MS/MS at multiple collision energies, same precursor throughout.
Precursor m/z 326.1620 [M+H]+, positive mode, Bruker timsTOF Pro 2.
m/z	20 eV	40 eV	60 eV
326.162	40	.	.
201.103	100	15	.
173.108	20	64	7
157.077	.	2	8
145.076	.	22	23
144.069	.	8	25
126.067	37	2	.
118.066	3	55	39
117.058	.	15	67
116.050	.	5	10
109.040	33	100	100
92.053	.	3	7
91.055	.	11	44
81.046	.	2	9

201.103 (C12H13N2O+) is most intense at low collision energy but is overtaken by 109.040 (C5H5N2O+) at high collision energy.
Fragmentation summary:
201.103 C12H13N2O+, 173.108 C11H13N2+, 145.076 C9H9N2+, 144.069 C9H8N2+, 126.067 C5H8N3O+, 118.066 C8H8N+, 117.058 C8H7N+, 116.050 C8H6N+
Which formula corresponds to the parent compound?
C17H19N5O2
Top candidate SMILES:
Cn1cnc(C(=O)NC2CC(=O)N(C3CC3)C2c2cccnc2)c1
